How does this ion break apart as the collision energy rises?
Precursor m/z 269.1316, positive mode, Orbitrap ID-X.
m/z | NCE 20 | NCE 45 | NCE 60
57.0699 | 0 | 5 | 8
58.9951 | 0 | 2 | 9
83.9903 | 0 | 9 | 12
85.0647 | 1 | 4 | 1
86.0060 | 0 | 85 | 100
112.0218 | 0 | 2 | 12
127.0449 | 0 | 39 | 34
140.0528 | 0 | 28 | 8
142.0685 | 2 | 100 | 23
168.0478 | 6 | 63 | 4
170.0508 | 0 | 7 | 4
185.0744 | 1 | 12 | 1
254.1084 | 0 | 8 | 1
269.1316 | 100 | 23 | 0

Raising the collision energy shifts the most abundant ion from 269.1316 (C13H21N2O2S+) to 86.0060 (C3H4NS+).
{"adduct": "[M+H]+", "fragments": "185.0744 C8H13N2OS+; 168.0478 C8H10NOS+; 142.0685 C7H12NS+; 140.0528 C7H10NS+; 127.0449 C6H9NS+; 86.0060 C3H4NS+; 83.9903 C3H2NS+", "formula": "C13H20N2O2S", "smiles": "CC(C)(C)c1ncc(C(=O)NCC2CCCO2)s1"}
